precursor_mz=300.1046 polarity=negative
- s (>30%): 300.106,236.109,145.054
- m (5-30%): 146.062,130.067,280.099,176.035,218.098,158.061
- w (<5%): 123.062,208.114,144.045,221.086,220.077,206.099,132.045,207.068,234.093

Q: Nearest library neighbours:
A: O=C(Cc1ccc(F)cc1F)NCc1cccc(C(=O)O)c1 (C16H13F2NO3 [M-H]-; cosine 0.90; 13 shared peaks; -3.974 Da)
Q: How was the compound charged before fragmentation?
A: [M-H]-
Q: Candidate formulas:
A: C8H18F2N5O3P (+1.1 ppm), C17H16FNO3 (+1.5 ppm), C7H14F3N7O3 (+2.8 ppm), C20H15NO2 (+5.3 ppm); 40 CHNOPSFCl formulas within 10 ppm
Q: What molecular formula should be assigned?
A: C17H16FNO3
Q: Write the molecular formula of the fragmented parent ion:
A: C17H15FNO3-
Q: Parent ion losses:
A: FH (hydrogen fluoride) to 280.099
Q: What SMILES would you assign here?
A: CC(C(=O)NCc1cccc(C(=O)O)c1)c1ccccc1F
Q: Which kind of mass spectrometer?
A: Bruker timsTOF Pro 2
Q: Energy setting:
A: 20 eV
Q: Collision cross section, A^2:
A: 170.9
